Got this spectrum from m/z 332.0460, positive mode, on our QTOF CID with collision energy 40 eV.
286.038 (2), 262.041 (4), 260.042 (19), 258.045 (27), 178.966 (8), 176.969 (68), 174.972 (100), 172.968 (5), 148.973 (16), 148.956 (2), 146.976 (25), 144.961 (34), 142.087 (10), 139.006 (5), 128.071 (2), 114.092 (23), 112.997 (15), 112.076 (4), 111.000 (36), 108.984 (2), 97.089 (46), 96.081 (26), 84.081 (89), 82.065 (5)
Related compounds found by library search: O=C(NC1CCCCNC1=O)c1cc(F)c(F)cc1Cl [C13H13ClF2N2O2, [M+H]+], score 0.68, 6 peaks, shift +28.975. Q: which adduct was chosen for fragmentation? [M+H]+. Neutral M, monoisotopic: 331.0378. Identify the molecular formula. C14H15Cl2NO4. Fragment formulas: 258.045 C12H14Cl2NO+, 174.972 C7H5Cl2O+, 146.976 C6H5Cl2+, 144.961 C6H3Cl2+, 111.000 C6H4Cl+, 97.089 C6H11N+, 96.081 C6H10N+, 84.081 C5H10N+. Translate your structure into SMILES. O=C(O)C1CCCCN1C(=O)COc1cc(Cl)cc(Cl)c1.
